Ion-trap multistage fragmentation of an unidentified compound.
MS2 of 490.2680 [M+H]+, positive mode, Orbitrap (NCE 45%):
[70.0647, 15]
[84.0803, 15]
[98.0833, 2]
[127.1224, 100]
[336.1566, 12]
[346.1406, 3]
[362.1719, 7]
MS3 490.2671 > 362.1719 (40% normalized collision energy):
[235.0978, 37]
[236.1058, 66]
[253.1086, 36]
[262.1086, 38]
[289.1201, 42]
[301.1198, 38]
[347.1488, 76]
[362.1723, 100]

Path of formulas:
C25H32N9O2+ -(C6H12N2O)-> C19H20N7O+
Question: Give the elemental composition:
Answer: C25H31N9O2
Question: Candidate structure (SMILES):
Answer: COc1nn(C)cc1Nc1nccc(-c2c[nH]c3c(NC(=O)C(C)N4CCN(C)CC4)cccc23)n1
Question: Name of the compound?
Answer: golidocitinib
